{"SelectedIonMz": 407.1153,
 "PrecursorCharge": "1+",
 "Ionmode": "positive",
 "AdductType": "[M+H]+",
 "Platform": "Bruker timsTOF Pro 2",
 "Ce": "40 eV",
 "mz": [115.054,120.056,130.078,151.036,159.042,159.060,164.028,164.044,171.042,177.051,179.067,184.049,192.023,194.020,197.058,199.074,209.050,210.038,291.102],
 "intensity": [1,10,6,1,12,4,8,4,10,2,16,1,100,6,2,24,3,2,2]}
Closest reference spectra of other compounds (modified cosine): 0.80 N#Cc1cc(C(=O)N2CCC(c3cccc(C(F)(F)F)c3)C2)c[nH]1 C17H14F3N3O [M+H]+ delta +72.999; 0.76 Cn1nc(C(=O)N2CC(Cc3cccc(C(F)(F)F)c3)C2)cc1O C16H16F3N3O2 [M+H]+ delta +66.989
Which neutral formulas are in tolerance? C19H17F3N4OS (+1.2 ppm), C17H19F4N2O3P (+2.7 ppm), C19H14F4N4O2 (+6.7 ppm), C9H21ClF2N10S2 (+7.8 ppm), C11H19FN10O2S2 (-9.3 ppm); 203 CHNOPSFCl formulas within 10 ppm
Formula: C19H17F3N4OS
Fragment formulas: 199.074 C11H10F3+; 192.023 C8H6N3OS+; 171.042 C9H6F3+; 164.028 C7H6N3S+; 159.060 C11H8F+; 159.042 C8H6F3+
How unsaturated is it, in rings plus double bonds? 12
Give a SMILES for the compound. Cn1cc(-c2nc(C(=O)NCC3(c4cccc(C(F)(F)F)c4)CC3)cs2)cn1
So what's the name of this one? 2-(1-methyl-1H-pyrazol-4-yl)-N-({1-[3-(trifluoromethyl)phenyl]cyclopropyl}methyl)-1,3-thiazole-4-carboxamide
